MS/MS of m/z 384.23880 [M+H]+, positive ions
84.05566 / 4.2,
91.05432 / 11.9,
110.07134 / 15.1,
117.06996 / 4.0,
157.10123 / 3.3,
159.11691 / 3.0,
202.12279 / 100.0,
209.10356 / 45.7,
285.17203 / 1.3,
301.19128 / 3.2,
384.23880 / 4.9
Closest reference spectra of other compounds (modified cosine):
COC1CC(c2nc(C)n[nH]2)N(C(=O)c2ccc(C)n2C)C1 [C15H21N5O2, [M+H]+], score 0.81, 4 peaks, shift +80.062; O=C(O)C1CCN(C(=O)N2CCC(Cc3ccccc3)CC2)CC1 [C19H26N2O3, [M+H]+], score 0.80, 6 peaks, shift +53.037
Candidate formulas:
C21H29N5O2 (-1.6 ppm), C20H33NO6 (+1.9 ppm), C14H34FN7S2 (+3.7 ppm), C15H35Cl2N7 (-4.1 ppm); 19 CHNOPSFCl formulas within 5 ppm
MolecularFormula:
C21H29N5O2
Any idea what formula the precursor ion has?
C21H30N5O2+
Annotate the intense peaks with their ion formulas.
301.19128 C18H25N2O2+, 209.10356 C9H13N4O2+, 202.12279 C13H16NO+, 157.10123 C12H13+, 117.06996 C9H9+, 110.07134 C5H8N3+, 91.05432 C7H7+, 84.05566 C3H6N3+
Groups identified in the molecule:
methoxy, urea, benzene ring, piperidine, pyrrolidine
Elucidated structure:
COC1CC(c2nncn2C)N(C(=O)N2CCC(Cc3ccccc3)CC2)C1
Compound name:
4-benzyl-1-[(2S,4R)-4-methoxy-2-(4-methyl-4H-1,2,4-triazol-3-yl)pyrrolidine-1-carbonyl]piperidine
MS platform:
Orbitrap ID-X
Collision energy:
30% (normalized)
